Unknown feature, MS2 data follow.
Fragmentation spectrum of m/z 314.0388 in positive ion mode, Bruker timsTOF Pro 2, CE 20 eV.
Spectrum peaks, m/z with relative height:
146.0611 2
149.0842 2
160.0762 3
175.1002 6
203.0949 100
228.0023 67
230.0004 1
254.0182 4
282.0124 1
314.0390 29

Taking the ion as [M+H]+, the neutral mass is 314.0388 - 1.0073 = 313.0315 Da.
The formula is C13H16BrNO3 (+0.5 ppm, RDBE 6).
Main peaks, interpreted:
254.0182 C11H13BrNO+, loss of C2H4O2
228.0023 C9H11BrNO+, loss of C4H6O2
203.0949 C12H13NO2+, loss of CH4BrO
175.1002 C11H13NO+, loss of C2H4BrO2
160.0762 C10H10NO+, loss of C3H7BrO2
Result: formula C13H16BrNO3, SMILES COC(C)C(=O)N1CC(C)Oc2ccc(Br)cc21
